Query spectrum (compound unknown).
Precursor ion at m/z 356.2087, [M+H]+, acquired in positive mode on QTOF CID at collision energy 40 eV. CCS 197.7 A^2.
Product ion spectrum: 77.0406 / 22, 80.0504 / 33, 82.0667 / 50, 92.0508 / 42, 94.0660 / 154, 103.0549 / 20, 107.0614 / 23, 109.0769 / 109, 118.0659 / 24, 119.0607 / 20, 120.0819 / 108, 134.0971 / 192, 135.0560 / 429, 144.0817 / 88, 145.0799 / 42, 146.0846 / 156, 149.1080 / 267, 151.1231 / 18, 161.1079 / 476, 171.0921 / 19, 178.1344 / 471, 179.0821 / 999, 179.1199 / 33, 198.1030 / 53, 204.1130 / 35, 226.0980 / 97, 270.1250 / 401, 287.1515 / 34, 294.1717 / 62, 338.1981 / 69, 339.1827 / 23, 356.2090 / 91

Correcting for [M+H]+, the parent compound comes out at 356.2087 - 1.0073 = 355.2014 Da.
Exam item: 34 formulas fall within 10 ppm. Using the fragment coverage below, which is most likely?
C16H26FN5O3 -1.5 ppm, 85%
C19H25N5O2 +1.7 ppm, 98%
C17H30N3O3P -3.0 ppm, 82%
C14H26ClN9 +4.1 ppm, 91%
C16H29N5O2S -7.8 ppm, 83%
C14H26ClN9 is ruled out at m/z 338.1981, a fragment that C19H25N5O2 explains as C19H24N5O+.
Fragment-based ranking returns C19H25N5O2; error = +1.7 ppm, RDBE = 10.
Going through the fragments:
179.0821 C9H11N2O2+, loss of C10H15N3
178.1344 C10H16N3+, loss of C9H10N2O2
161.1079 C10H13N2+, loss of C9H13N3O2
149.1080 C9H13N2+, loss of C10H13N3O2
146.0846 C9H10N2+, loss of C10H16N3O2
135.0560 C7H7N2O+, loss of C12H19N3O
134.0971 C9H12N+, loss of C10H14N4O2
120.0819 C8H10N+, loss of C11H16N4O2
109.0769 C6H9N2+, loss of C13H17N3O2
Substructures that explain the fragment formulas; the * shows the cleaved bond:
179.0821 *C(=O)c1n[nH]c2c1CC(C)OC2C
178.1344 *N1CCc2nc(C(C)C)ncc2C1
161.1079 *CCc1nc(C(C)C)ncc1C*
These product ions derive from CC1Cc2c(C(=O)N3CCc4nc(C(C)C)ncc4C3)n[nH]c2C(C)O1, molecular formula C19H25N5O2.
